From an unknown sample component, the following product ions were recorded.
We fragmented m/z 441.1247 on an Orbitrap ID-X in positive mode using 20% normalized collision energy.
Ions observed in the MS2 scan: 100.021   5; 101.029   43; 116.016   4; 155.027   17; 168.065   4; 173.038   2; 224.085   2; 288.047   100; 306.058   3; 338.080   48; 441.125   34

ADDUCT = [M+H]+
NEUTRAL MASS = 440.1188
PRECURSOR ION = C18H25N4O5S2+
FORMULA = C18H24N4O5S2
SMILES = CCn1cc(C(=O)Nc2cc(OC)cc(OC)c2)c(S(=O)(=O)N2CCSCC2)n1
NAME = N-(3,5-DIMETHOXYPHENYL)-1-ETHYL-3-(THIOMORPHOLINE-4-SULFONYL)-1H-PYRAZOLE-4-CARBOXAMIDE
